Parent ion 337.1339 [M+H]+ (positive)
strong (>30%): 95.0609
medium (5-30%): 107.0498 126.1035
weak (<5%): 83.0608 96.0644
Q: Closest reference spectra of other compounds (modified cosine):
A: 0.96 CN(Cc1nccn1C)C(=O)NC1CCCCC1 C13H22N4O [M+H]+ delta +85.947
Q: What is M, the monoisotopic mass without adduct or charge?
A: 336.1256
Q: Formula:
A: C15H20N4O3S
Q: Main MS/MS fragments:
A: 126.1035 C6H12N3+, 95.0609 C5H7N2+, 83.0608 C4H7N2+
Q: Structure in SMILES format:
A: O=S(C)(=O)c1ccc(CNC(=O)N(C)Cc2cnn(C)c2)cc1
Q: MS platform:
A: Bruker timsTOF Pro 2
Q: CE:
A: 40 eV
